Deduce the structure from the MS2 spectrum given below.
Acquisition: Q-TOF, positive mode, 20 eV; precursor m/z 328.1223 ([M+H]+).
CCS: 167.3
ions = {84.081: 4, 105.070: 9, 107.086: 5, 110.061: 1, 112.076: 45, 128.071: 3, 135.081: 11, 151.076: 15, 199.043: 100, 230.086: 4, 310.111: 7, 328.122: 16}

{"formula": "C15H21NO5S", "smiles": "COc1cc(C)cc(C)c1S(=O)(=O)N(C)C1CC(C(=O)O)C1"}
